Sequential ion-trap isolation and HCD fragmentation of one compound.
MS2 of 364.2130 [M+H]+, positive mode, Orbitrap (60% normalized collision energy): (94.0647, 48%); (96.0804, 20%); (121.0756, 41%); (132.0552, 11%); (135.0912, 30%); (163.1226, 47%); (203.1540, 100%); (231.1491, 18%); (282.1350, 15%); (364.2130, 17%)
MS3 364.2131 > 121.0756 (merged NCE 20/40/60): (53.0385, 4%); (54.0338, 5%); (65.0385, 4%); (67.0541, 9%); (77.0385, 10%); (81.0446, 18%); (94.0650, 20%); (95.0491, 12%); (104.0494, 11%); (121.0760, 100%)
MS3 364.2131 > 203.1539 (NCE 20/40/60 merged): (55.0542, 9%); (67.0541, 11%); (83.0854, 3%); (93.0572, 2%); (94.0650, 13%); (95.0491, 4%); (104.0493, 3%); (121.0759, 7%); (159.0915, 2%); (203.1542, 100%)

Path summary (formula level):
C21H26N5O+ -(C14H17N3O)-> C7H9N2+
C21H26N5O+ -(C8H7N3O)-> C13H19N2+
Which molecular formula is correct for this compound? C21H25N5O. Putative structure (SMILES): O=C(Nc1ccc2[nH]ncc2c1)C1CCn2c(cnc2C2CCCCC2)C1.
